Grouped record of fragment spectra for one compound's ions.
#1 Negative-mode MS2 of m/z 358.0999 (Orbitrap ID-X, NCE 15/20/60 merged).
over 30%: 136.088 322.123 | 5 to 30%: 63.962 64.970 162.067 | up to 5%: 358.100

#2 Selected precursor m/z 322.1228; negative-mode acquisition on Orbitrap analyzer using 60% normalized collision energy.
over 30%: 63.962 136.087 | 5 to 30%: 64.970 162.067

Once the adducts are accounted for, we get 323.1305 from 358.0999 as [M+Cl]-; 323.1301 from 322.1228 as [M-H]-.
Deduce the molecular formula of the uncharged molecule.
C15H21N3O3S
Fragment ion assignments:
from the [M-H]- precursor, 162.067 C8H8N3O-, 136.087 C7H10N3-, 64.970 HO2S-, 63.962 O2S-
Proposed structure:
Cc1c(NC(=O)C2CC23CCS(=O)(=O)CC3)n[nH]c1C1CC1
